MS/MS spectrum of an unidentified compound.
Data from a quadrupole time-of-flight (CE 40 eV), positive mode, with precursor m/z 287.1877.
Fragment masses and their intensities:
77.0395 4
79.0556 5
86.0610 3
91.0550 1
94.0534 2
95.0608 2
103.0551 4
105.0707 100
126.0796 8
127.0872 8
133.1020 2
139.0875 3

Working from [M+H]+: M = 287.1877 - 1.0073 = 286.1804 Da.
Note: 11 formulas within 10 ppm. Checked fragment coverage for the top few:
C13H23FN4O2 -0.3 ppm, 97%
C14H27N2O2P -2.1 ppm, 97%
C16H22N4O +3.7 ppm, 100%
C13H26N4OS -8.1 ppm, 97%
C9H19FN10 +9.1 ppm, 85%
The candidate C16H22N4O wins on explained fragment intensity; error +3.7 ppm, RDBE 8.
Interpreting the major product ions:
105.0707 C8H9+, loss of C8H14N4O
103.0551 C8H7+, loss of C8H16N4O
79.0556 C6H7+, loss of C10H16N4O
77.0395 C6H5+, loss of C10H18N4O; phenyl
It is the C16H22N4O compound drawn as O1CC(NC(C)Cc2cccc(C)c2)C(n2ccnn2)C1.
